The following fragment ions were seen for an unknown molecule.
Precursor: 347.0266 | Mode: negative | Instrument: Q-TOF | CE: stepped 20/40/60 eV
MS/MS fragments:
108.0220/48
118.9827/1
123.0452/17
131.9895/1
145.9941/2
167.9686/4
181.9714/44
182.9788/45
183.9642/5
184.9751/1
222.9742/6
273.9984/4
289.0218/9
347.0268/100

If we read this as [M-H]-, the neutral should be 347.0266 + 1.0073 = 348.0339 Da.
10 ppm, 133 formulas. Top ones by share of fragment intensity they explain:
C11H10F2N4O5S -0.3 ppm, 100%
C16H13ClN2O3S +1.0 ppm, 97%
C9H12F3N2O7P +1.3 ppm, 100%
Peak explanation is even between C16H13ClN2O3S and C11H10F2N4O5S. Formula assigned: C16H13ClN2O3S (+1.0 ppm, RDBE 11).
Identify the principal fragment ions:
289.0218 C14H10ClN2OS-, loss of C2H2O2
222.9742 C9H4ClN2OS-, loss of C7H8O2
182.9788 C7H4ClN2S-, loss of C9H8O3
181.9714 C7H3ClN2S-, loss of C9H9O3
167.9686 C7H3ClNS-, loss of C9H9NO3
123.0452 C7H7O2-, loss of C9H5ClN2OS
Identified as COc1ccccc1OCC(=O)Nc1nc2ccc(Cl)cc2s1 (molecular formula C16H13ClN2O3S).
